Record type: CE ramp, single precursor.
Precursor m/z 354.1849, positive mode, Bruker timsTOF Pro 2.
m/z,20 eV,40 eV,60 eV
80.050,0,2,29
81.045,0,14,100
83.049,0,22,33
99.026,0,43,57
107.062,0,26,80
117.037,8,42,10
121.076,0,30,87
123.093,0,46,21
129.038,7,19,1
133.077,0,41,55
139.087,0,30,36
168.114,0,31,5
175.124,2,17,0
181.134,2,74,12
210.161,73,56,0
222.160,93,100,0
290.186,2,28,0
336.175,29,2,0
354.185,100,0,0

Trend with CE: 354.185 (C17H28N3O3S+) dominant early, 81.045 (C4H5N2+) dominant late.
{"adduct": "[M+H]+", "formula": "C17H27N3O3S", "smiles": "CC(C)n1cc(C2CN(C(=O)C3(O)CCSCC3)CC2CO)cn1"}
